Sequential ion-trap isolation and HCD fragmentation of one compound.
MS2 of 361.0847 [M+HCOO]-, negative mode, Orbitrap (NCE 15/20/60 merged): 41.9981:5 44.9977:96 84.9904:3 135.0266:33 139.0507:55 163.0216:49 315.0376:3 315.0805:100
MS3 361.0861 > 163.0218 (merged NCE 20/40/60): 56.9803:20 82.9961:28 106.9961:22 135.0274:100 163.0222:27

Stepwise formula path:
C17H17N2O5S- -(C8H10N2O4)-> C9H7OS-
What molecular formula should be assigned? C16H16N2O3S. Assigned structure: Cc1noc(C)c1C(=O)NCC(c1ccco1)c1cccs1.
